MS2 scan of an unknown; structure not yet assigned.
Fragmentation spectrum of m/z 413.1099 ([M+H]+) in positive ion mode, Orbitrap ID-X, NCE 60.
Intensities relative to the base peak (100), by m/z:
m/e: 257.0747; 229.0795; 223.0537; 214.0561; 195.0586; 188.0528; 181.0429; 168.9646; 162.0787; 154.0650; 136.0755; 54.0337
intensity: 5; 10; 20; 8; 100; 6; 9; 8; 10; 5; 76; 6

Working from [M+H]+: M = 413.1099 - 1.0073 = 412.1026 Da.
Of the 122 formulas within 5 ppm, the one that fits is C20H20N4O2S2 (-0.4 ppm, RDBE 13).
What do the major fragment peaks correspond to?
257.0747 C14H13N2OS+, loss of C6H8N2OS
229.0795 C13H13N2S+, loss of C7H8N2O2S
223.0537 C10H11N2O2S+, loss of C10H10N2S
214.0561 C12H10N2S+, loss of C8H11N2O2S
195.0586 C9H11N2OS+, loss of C11H10N2OS
181.0429 C8H9N2OS+, loss of C12H12N2OS
162.0787 C9H10N2O+, loss of C11H11N2OS2
136.0755 C8H10NO+, loss of C12H11N3OS2
54.0337 C3H4N+, loss of C17H17N3O2S2
So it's Cc1nc(-c2ccccc2NC(=O)CC2CSc3nc(C)c(C)c(=O)n32)cs1, which fits C20H20N4O2S2.
